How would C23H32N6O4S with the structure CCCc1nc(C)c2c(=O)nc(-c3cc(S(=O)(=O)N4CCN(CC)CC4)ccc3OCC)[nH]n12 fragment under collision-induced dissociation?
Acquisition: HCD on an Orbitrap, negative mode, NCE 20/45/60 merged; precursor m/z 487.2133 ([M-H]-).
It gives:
# m/z	INTENSITY	assignment
282.1109	999
285.0980	401
487.2113	390	C23H31N6O4S-
459.1802	191	C21H27N6O4S-
132.0322	75
310.1422	47
164.0219	43
286.1060	38
288.0852	22
244.0954	22
314.1008	21
229.0719	21
